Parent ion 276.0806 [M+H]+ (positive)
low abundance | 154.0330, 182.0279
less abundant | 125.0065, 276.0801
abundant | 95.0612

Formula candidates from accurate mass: C7H12F3N3O5 (+1.5 ppm), C13H13N3O2S (+1.7 ppm), C10H17ClF3NS (+4.0 ppm), C10H11F2N3O4 (+5.7 ppm); 35 CHNOPSFCl formulas within 10 ppm
State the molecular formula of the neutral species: C13H13N3O2S
The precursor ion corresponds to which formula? C13H14N3O2S+
SMILES: Cc1ccc(C(=O)NCC(=O)Nc2ccncc2)s1
What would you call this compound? 2-[(5-methylthiophen-2-yl)formamido]-N-(pyridin-4-yl)acetamide
MS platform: Bruker timsTOF Pro 2
CE: 20 eV
CCS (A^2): 167.1
